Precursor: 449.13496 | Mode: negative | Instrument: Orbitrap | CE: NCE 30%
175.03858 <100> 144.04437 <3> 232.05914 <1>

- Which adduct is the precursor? [M-H]-
- Which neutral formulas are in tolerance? C24H22N2O7 (-1.0 ppm), C15H30ClF2N4O3PS (-2.3 ppm), C24H25ClF2O4 (+2.9 ppm); 141 CHNOPSFCl formulas within 5 ppm
- Elemental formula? C24H22N2O7
- Candidate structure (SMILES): Cc1cc(=O)oc2cc(OC(C)C(=O)NC(Cc3c[nH]c4ccc(O)cc34)C(=O)O)ccc12
